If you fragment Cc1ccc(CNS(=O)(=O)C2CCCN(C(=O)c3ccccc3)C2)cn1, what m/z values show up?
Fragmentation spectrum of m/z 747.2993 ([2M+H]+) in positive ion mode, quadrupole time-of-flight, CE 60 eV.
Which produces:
strong (>30%): 105.033 106.066 188.108 374.153
medium (5-30%): 269.094
weak (<5%): 269.100
